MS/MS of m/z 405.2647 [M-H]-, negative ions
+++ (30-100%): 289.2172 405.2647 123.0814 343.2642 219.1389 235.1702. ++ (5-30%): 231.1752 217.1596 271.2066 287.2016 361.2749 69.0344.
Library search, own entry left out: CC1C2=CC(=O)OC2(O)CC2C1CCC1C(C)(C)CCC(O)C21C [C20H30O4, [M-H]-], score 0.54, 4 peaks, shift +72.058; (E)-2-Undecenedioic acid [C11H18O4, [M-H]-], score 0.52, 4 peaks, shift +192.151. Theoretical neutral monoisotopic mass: 406.2719. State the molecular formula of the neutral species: C24H38O5. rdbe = 6. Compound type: Lipids and lipid-like molecules > Steroids and steroid derivatives. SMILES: CC(CCC(=O)O)C1CCC2C3C(=O)CC4CC(O)CCC4(C)C3CC(O)C12C. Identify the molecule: 3alpha,12alpha-Dihydroxy-7-ketocholanic acid. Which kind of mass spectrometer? Orbitrap ID-X. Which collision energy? NCE 60%.
